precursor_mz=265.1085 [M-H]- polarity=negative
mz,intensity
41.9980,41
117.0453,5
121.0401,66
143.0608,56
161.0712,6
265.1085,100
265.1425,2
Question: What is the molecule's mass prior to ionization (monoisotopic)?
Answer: 266.1168
Question: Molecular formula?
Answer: C15H14N4O
Question: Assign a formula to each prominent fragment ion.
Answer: 143.0608 C9H7N2-; 121.0401 C6H5N2O-; 41.9980 CNO-
Question: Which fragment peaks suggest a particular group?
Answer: 41.9980 = cyanate
Question: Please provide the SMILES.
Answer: CC(NC(=O)c1cccnc1)c1nc2ccccc2[nH]1
Question: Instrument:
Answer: Orbitrap ID-X
Question: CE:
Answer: stepped or merged NCE 20/30/60
